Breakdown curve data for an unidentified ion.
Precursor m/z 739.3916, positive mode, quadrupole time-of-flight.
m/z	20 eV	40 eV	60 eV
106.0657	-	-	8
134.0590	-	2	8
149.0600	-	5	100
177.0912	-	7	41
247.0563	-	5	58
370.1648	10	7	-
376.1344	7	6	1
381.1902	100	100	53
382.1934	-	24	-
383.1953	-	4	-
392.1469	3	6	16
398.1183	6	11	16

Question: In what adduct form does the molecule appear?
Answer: [2M+Na]+
Question: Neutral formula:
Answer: C19H26N4O3
Question: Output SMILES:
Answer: CC(C)c1noc(C(NC(=O)c2cccn2C2CC2)C2CCOCC2)n1
Question: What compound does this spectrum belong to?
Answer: 1-cyclopropyl-N-[(oxan-4-yl)[3-(propan-2-yl)-1,2,4-oxadiazol-5-yl]methyl]-1H-pyrrole-2-carboxamide
